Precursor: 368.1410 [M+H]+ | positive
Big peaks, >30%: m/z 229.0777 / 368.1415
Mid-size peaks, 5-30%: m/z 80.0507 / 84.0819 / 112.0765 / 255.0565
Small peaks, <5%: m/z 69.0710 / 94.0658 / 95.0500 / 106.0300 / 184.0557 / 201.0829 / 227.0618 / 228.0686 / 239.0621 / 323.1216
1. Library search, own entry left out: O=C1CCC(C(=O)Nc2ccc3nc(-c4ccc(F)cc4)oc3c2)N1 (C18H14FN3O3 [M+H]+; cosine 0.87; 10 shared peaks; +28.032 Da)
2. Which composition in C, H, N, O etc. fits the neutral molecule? C20H18FN3O3
3. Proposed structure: O=C1CCCCC(C(=O)Nc2ccc3nc(-c4ccc(F)cc4)oc3c2)N1
4. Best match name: N-[2-(4-fluorophenyl)-1,3-benzoxazol-6-yl]-7-oxoazepane-2-carboxamide
5. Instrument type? Bruker timsTOF Pro 2
6. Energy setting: stepped 20/40/60 eV
7. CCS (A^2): 196.4
